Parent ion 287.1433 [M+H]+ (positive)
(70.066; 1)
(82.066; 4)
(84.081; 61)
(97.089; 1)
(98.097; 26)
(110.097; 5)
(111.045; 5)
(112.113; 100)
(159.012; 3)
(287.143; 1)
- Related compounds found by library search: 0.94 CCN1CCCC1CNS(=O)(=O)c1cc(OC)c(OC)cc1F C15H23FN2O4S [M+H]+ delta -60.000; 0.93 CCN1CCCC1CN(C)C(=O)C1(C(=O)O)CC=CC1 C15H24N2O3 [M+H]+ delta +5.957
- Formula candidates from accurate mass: C13H22N2O3S (+3.2 ppm), C12H24ClFO4 (+4.6 ppm), C14H23O4P (+9.2 ppm), C13H25ClF2S (+9.3 ppm); 27 CHNOPSFCl formulas within 10 ppm
- What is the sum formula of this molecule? C13H22N2O3S
- Fragment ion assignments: 112.113 C7H14N+, 98.097 C6H12N+, 84.081 C5H10N+
- Anyone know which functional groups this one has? tertiary amine, sulfonamide, pyrrolidine, furan
- Translate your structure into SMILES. c1(C)cc(S(=O)(=O)NCC2CCCN2CC)c(C)o1
- Which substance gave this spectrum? N-[(1-ethylpyrrolidin-2-yl)methyl]-2,5-dimethylfuran-3-sulfonamide
- Which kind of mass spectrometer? Bruker timsTOF Pro 2
- CE: 40 eV
- Collision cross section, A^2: 163.7
